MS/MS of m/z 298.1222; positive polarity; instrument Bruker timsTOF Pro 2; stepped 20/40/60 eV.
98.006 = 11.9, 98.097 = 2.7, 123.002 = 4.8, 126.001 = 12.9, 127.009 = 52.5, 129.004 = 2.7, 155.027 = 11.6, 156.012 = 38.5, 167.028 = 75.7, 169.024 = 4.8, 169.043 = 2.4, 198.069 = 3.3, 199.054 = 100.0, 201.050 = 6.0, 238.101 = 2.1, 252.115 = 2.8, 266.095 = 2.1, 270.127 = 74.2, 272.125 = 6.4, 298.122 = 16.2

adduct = [M+H]+
formula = C13H19N3O3S
neutral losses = CO (carbon monoxide) to 270.127
groups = amide, lactam, methoxy, piperazine, thiazole
smiles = COCc1nc(C(=O)N2CCNC(=O)C2C(C)C)cs1
name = 4-[2-(methoxymethyl)-1,3-thiazole-4-carbonyl]-3-(propan-2-yl)piperazin-2-one
